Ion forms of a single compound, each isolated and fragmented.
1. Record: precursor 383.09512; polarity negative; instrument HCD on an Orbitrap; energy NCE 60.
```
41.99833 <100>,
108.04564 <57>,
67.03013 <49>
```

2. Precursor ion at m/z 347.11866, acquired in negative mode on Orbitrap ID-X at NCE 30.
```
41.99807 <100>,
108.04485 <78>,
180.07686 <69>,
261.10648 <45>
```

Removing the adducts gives 348.1257 from 383.09512 as [M+Cl]-, 348.1259 from 347.11866 as [M-H]-.
Identify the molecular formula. C16H20N4O3S. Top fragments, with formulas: from the [M-H]- precursor, 41.99807 CNO-. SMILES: c1cscc1CC(C)NC(=O)NCc1cn(C2CC2)c(=O)[nH]c1=O.
